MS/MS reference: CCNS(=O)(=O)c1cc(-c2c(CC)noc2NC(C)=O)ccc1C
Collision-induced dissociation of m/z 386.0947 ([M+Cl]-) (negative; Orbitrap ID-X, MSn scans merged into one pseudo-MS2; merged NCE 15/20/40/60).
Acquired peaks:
41.9982 0.44 | 63.9621 0.17 | 64.9698 0.29 | 108.0119 0.36 | 116.0501 0.07
146.0604 0.04 | 147.0682 0.03 | 157.0889 0.03 | 171.0556 0.03 | 180.0115 0.03
198.0584 0.05 | 200.0945 0.11 | 201.1023 0.05 | 201.1386 0.04 | 223.0534 0.03
224.0739 0.07 | 236.0374 0.04 | 265.1003 0.29 | 308.1054 0.51 | 350.1155 1.00
